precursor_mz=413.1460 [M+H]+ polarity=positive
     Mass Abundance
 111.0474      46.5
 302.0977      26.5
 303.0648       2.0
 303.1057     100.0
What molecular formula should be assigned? C26H18F2N2O
Major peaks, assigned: 303.1057 C20H14FNO+, 302.0977 C20H13FNO+, 111.0474 C6H6FN+
Output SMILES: O=C1c2ccccc2C(Cc2ccnc(F)c2)(Cc2ccnc(F)c2)c2ccccc21
Instrument: Orbitrap ID-X
Energy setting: NCE 30
